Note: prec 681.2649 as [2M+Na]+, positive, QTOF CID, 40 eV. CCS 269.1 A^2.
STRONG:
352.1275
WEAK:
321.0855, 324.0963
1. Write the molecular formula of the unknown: C17H19N3O4
2. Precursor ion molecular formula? C34H38N6NaO8+
3. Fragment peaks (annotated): 352.1275 C17H19N3NaO4+
4. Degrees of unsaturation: 10
5. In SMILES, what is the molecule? CNC(=O)c1cc(OC)ccc1NC(=O)c1coc(C2CCC2)n1
6. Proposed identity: 2-cyclobutyl-N-[4-methoxy-2-(methylcarbamoyl)phenyl]-1,3-oxazole-4-carboxamide
